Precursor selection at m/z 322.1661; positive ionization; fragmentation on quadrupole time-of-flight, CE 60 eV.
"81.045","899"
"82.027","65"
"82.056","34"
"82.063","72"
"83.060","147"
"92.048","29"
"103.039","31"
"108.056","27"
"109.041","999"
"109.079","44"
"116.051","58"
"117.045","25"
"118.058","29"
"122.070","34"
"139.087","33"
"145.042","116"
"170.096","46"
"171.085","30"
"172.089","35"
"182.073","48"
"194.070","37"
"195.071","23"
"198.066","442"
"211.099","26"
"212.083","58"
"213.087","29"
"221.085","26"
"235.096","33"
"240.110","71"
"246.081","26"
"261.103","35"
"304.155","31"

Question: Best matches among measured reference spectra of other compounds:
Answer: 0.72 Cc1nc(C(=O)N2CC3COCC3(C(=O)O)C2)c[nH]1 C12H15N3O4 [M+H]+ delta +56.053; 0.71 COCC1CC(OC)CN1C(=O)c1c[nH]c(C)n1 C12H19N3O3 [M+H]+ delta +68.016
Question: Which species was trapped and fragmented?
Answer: [M+H]+
Question: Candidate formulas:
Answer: C18H19N5O (-0.4 ppm), C16H24N3O2P (-5.6 ppm), C12H24ClN5O3 (+6.4 ppm), C12H21F2N5O3 (-7.5 ppm); 26 CHNOPSFCl formulas within 10 ppm
Question: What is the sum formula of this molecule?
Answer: C18H19N5O
Question: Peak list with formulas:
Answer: 198.066 C11H8N3O+, 109.041 C5H5N2O+, 81.045 C4H5N2+
Question: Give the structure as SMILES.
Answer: Cn1cncc1C(=O)Nc1ccccc1-c1ncc2n1CCCC2
